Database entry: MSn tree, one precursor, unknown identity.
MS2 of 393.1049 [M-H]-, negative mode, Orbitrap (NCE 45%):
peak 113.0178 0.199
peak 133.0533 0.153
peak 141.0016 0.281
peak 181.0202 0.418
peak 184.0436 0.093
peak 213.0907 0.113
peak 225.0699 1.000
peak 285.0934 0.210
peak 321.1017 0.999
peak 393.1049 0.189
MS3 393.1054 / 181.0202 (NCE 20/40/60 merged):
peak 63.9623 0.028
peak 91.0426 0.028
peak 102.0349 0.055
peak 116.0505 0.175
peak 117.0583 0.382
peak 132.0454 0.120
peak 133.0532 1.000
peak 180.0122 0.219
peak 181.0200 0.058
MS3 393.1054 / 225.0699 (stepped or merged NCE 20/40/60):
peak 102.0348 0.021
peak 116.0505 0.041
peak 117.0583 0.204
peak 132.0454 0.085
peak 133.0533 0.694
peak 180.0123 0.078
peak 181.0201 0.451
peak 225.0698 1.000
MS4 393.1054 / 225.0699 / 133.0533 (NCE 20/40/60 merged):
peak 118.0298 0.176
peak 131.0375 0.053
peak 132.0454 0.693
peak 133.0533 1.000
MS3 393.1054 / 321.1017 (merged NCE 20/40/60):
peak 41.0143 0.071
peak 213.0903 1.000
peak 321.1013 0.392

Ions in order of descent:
C17H21N4O3S2-, minus C9H14N3OS gives C8H7NO2S-
C17H21N4O3S2-, minus C7H8N2OS gives C10H13N2O2S-
1. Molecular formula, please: C17H22N4O3S2
2. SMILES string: Cc1cnc(NC(=O)c2cc(S(=O)(=O)N(C)C)ccc2N2CCCC2)s1
